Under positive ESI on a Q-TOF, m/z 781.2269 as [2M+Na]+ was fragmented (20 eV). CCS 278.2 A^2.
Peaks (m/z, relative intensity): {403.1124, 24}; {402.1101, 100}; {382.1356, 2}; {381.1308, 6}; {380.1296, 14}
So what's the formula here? C17H21N3O5S
